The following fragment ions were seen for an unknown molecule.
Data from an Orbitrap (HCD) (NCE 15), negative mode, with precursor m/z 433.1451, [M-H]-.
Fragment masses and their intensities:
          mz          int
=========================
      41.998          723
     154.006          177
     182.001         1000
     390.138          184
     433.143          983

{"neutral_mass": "434.1521", "precursor_ion": "C21H23ClFN4O3-", "fragments": "390.138 C20H22ClFN3O2-, 41.998 CNO-", "formula": "C21H24ClFN4O3", "groups": "amide; tertiary amine; urea; benzene ring; piperazine; aryl fluoride; aryl chloride", "smiles": "CC1CN(Cc2ccc(F)cc2)CCN1C(=O)COc1ccc(Cl)cc1NC(N)=O"}
